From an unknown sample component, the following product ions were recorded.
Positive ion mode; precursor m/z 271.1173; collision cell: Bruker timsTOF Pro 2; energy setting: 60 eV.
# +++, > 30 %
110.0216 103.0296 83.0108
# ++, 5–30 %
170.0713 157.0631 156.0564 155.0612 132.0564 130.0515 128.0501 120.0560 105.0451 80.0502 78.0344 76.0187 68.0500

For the [M+H]+ case the neutral comes to 271.1173 - 1.0073 = 270.1100 Da.
Candidates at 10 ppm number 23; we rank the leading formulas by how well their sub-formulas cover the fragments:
C12H13F3N4 +2.9 ppm, 88%
C14H14N4O2 -6.1 ppm, 84%
C9H14N6O4 +8.8 ppm, 72%
C10H10N10 +3.8 ppm, 71%
C9H15ClN8 -2.9 ppm, 59%
Fragment-based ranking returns C12H13F3N4; error = +2.9 ppm, RDBE = 7.
Candidate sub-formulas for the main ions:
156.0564 C9H6N3+, loss of C3H8F3N
110.0216 C3H3F3N+, loss of C9H11N3
103.0296 C6H3N2+, loss of C6H11F3N2
83.0108 C2H2F3+, loss of C10H12N4
76.0187 C5H2N+, loss of C7H12F3N3
Putative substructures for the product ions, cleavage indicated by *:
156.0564 *CC(C*)Nc1ncccc1C#N
110.0216 *C(*)NCC(F)(F)F
103.0296 *c1ncccc1C#N
83.0108 *CC(F)(F)F
Solution: 2-({3-[(2,2,2-trifluoroethyl)amino]cyclobutyl}amino)pyridine-3-carbonitrile (C12H13F3N4), SMILES N#Cc1cccnc1NC1CC(NCC(F)(F)F)C1.
